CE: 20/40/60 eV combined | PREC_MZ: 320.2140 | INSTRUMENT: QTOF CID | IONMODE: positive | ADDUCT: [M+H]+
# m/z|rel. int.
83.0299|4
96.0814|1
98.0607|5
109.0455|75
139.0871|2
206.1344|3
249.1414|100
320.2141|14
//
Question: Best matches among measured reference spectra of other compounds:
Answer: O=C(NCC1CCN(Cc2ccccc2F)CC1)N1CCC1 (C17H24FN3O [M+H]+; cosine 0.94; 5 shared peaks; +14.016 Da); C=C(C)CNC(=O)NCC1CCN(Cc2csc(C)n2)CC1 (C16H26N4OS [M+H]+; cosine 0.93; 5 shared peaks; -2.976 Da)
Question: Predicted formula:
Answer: C18H26FN3O
Question: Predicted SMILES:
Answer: O=C(NCC1CCN(Cc2ccccc2F)CC1)N1CCCC1
